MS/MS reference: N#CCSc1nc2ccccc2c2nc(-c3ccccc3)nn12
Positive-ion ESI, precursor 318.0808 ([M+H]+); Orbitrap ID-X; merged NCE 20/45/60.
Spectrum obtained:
Peak m/z  Intensity Annotation
-----------------------------
318.0807  100       C17H12N5S+
277.0543  79        C15H9N4S+
278.0621  52        C15H10N4S+
247.0977  14        C15H11N4+
118.0521  7
120.0023  3
119.0600  2
150.0243  2
144.0552  2
